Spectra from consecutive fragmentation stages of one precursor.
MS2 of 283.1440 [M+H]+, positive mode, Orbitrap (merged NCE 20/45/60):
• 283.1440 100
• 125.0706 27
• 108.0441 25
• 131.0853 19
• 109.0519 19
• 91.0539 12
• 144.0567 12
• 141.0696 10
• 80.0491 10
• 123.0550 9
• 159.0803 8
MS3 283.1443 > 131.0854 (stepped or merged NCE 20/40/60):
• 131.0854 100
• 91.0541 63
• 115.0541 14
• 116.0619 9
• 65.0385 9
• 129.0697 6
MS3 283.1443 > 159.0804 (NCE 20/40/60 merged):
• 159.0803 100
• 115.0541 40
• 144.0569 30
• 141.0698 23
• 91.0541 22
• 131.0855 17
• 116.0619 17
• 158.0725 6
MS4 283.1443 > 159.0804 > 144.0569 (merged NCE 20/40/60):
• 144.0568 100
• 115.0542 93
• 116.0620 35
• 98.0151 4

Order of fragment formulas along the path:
C17H19N2O2+ -(C7H8N2O2)-> C10H11+
C17H19N2O2+ -(C6H8N2O)-> C11H11O+ -(CH3)-> C10H8O+
{"formula": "C17H18N2O2", "smiles": "c1ncc(CNC(=O)C2CC2(C)c2ccccc2)cc1O"}
